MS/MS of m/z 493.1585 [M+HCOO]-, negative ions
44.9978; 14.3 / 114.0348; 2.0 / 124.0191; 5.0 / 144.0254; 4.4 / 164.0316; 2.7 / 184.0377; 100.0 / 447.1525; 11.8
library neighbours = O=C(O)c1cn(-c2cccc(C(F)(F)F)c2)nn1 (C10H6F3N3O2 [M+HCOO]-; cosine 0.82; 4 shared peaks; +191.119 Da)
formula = C23H23F3N2O4
name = TG6-10-1
smiles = COc1cc(C=CC(=O)NCCn2c(C(F)(F)F)cc3ccccc32)cc(OC)c1OC
instrument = Orbitrap ID-X, MSn scans merged into one pseudo-MS2
collision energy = merged NCE 15/20/40/60
